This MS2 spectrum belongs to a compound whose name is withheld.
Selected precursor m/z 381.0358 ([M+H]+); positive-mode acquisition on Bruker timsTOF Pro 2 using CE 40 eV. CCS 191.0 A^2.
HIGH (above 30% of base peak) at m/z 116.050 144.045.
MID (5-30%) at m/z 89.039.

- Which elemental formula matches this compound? C18H13BrN4O
- What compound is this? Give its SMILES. Cc1cc(C#N)ccc1C(=O)Nc1cnn(-c2ccccc2Br)c1
- What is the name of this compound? N-[1-(2-bromophenyl)-1H-pyrazol-4-yl]-4-cyano-2-methylbenzamide
